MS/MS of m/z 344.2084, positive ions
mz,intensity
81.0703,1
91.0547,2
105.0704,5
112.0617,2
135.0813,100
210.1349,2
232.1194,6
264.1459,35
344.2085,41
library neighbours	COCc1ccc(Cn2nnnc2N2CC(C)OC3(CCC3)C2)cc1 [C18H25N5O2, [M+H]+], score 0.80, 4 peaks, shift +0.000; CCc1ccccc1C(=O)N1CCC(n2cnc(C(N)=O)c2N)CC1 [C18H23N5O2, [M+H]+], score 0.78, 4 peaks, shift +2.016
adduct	[M+H]+
candidate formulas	C18H25N5O2 (+0.9 ppm), C18H33NOS2 (+2.2 ppm), C15H29ClF3N3 (+2.7 ppm), C10H29N7O4S (+2.8 ppm); 28 CHNOPSFCl formulas within 10 ppm
formula	C18H25N5O2
smiles	c1cc(Cn2nnnc2N2CCOC3(CCCC3)C2)ccc1COC
instrument	Bruker timsTOF Pro 2
collision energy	20 eV
ccs	180.2
